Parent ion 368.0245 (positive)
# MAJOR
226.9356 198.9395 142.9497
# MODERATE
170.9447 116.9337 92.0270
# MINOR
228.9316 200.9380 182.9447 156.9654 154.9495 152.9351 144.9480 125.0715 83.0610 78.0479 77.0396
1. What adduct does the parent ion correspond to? [M+H]+
2. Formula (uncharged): C14H14BrN3O4
3. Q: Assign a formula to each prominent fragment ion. 226.9356 C8H4BrO3+; 198.9395 C7H4BrO2+; 170.9447 C6H4BrO+
4. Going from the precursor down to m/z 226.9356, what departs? C6H11N3O
5. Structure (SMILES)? C(=O)(O)c1cc(Br)cc(C(=O)NC(C)(C)c2noc(C)n2)c1
6. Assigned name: 3-bromo-5-{[2-(5-methyl-1,2,4-oxadiazol-3-yl)propan-2-yl]carbamoyl}benzoic acid
7. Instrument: Bruker timsTOF Pro 2
8. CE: 60 eV
9. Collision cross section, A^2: 180.0
